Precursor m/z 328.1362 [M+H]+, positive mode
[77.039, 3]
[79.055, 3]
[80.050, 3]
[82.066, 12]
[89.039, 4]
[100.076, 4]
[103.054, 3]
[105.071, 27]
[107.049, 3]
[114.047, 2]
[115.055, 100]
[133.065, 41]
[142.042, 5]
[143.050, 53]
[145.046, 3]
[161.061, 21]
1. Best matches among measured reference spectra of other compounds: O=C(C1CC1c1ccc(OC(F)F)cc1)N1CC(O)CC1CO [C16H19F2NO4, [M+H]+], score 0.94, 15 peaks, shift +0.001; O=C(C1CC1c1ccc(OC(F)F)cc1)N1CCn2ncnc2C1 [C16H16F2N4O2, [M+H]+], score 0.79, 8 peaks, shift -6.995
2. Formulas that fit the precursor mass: C11H23ClFN5OS (-2.0 ppm), C16H19F2NO4 (+2.2 ppm), C14H19ClFN5O (+8.3 ppm), C14H27ClFNS2 (+9.7 ppm); 46 CHNOPSFCl formulas within 10 ppm
3. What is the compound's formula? C16H19F2NO4
4. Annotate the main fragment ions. 145.046 C7H7F2O+, 100.076 C5H10NO+, 82.066 C5H8N+
5. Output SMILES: O=C(C1CC1c1ccc(OC(F)F)cc1)N1CC(O)CC(O)C1
6. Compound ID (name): (3R,5S)-1-[(1RS,2RS)-2-[4-(difluoromethoxy)phenyl]cyclopropanecarbonyl]piperidine-3,5-diol
7. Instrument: Bruker timsTOF Pro 2
8. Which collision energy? 60 eV
9. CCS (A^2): 173.4
